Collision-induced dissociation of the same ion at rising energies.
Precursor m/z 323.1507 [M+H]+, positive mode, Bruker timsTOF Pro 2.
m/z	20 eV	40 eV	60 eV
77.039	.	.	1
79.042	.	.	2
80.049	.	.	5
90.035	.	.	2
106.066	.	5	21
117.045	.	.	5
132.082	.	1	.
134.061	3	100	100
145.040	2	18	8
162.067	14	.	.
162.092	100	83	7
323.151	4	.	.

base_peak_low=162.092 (C10H12NO+); base_peak_high=134.061 (C8H8NO+)
fragments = 162.092 C10H12NO+; 162.067 C8H8N3O+; 145.040 C8H5N2O+; 134.061 C8H8NO+; 106.066 C7H8N+
formula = C18H18N4O2
smiles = c12ccccn1cc(C(=O)NC1CCCOC1c1ccncc1)n2
